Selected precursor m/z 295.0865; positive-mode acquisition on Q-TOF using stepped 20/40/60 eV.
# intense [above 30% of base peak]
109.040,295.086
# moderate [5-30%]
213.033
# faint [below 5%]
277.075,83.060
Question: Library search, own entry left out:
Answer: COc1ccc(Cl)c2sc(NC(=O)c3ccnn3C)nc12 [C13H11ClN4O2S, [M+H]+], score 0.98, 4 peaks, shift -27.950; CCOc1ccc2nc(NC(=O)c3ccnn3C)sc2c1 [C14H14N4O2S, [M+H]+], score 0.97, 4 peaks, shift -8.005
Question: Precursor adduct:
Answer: [M+H]+
Question: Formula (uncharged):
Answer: C12H14N4O3S
Question: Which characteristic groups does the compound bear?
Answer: ester, amide, methoxy, pyrazole, thiazole
Question: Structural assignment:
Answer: CCc1nc(NC(=O)c2ccnn2C)sc1C(=O)OC
